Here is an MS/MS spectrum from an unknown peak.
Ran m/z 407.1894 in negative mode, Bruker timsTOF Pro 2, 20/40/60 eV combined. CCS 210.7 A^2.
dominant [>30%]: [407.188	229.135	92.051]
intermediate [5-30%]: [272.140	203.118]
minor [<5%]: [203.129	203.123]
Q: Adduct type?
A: [M-H]-
Q: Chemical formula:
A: C23H25FN4O2
Q: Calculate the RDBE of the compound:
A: 13
Q: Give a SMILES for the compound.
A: Cc1ccc(-c2noc(C(C)N3CCCC(C(=O)Nc4ccccc4)C3)n2)cc1F
Q: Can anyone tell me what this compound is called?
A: 1-{1-[3-(3-fluoro-4-methylphenyl)-1,2,4-oxadiazol-5-yl]ethyl}-N-phenylpiperidine-3-carboxamide
